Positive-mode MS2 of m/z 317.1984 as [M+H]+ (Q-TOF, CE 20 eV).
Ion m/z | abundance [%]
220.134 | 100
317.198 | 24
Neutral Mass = 316.1899
Precursor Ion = C17H25N4O2+
Fragments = 220.134 C13H18NO2+
Formula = C17H24N4O2
Rdbe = 8
Groups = methoxy; secondary amine; aniline nitrogen; benzene ring; piperidine; pyrazole
Smiles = c1c(OC)cc(OC)cc1N1CCC(NCc2cc[nH]n2)CC1
